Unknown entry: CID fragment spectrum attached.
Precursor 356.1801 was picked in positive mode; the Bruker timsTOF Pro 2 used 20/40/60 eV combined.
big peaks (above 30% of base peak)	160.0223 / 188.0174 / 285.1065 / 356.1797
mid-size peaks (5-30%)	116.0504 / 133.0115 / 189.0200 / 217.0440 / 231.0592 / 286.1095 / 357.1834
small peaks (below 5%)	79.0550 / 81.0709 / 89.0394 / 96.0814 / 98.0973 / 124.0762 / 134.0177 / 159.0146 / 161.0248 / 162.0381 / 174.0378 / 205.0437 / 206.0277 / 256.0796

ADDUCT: [M+H]+
NEUTRAL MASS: 355.1718
FRAGMENTS: 285.1065 C16H17N2OS+; 231.0592 C12H11N2OS+; 217.0440 C11H9N2OS+; 188.0174 C10H6NOS+; 160.0223 C9H6NS+
NEUTRAL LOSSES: C4H9N (pyrrolidine) to 285.1065
FORMULA: C20H25N3OS
RDBE: 10
SMILES: O=C(c1nc(-c2ccccc2)cs1)N1CCCC(N2CCCC2)CC1
NAME: 1-(4-phenyl-1,3-thiazole-2-carbonyl)-4-(pyrrolidin-1-yl)azepane
